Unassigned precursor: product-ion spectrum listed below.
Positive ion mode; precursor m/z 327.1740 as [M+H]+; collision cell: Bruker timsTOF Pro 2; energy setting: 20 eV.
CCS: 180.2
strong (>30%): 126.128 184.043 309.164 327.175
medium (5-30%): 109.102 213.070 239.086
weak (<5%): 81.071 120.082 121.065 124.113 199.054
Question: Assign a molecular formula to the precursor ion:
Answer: C16H27N2O3S+
Question: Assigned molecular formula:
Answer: C16H26N2O3S
Question: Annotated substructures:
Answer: alcohol; secondary amine; sulfonamide; benzene ring
Question: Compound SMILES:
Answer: CC(NCC1(C(O)C(C)C)CC1)c1ccc(S(N)(=O)=O)cc1
